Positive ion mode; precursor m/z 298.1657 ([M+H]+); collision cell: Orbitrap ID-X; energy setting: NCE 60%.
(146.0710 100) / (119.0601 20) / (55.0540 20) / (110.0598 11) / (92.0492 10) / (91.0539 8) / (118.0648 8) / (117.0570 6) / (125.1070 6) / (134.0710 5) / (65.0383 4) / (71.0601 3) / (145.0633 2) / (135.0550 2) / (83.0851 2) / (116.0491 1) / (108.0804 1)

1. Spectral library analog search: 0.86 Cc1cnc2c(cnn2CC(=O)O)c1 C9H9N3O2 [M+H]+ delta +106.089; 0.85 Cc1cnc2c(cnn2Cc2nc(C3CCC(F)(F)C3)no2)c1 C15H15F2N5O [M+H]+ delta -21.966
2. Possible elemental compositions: C8H23N7O3S (+0.4 ppm), C16H19N5O (-1.8 ppm), C13H25F2NO2S (+3.4 ppm), C13H28FNOS2 (-4.1 ppm); 9 CHNOPSFCl formulas within 5 ppm
3. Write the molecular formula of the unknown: C16H19N5O
4. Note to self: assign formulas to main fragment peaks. 146.0710 C8H8N3+; 134.0710 C7H8N3+; 125.1070 C7H13N2+; 119.0601 C7H7N2+; 55.0540 C4H7+
5. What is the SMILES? Cc1cnc2c(cnn2Cc2nc(C3CCCCC3)no2)c1
